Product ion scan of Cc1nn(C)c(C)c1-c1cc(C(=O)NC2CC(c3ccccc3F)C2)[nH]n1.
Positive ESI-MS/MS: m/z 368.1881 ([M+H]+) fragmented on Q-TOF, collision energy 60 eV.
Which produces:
132.0691 100
131.0613 99
147.0924 94
77.0389 60
203.0935 50
106.0657 45
148.0892 37
79.0546 35
146.0844 33
91.0547 23
104.0502 22
175.0888 20
CCS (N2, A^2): 206.1
